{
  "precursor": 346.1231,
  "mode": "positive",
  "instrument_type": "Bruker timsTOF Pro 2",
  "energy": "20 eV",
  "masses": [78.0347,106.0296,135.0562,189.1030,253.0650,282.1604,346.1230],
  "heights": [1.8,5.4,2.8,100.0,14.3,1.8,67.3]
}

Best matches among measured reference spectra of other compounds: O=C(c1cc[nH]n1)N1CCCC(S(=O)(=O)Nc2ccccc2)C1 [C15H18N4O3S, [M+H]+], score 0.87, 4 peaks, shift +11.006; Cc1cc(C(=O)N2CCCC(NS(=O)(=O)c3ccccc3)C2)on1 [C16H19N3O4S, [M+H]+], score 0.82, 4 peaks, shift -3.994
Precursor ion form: [M+H]+
State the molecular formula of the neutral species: C17H19N3O3S
PRECURSOR_FORMULA: C17H20N3O3S+
Q: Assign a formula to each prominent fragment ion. 253.0650 C11H13N2O3S+; 189.1030 C11H13N2O+; 106.0296 C6H4NO+
Suggested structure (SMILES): O=C(c1ccccn1)N1CCCC(S(=O)(=O)Nc2ccccc2)C1
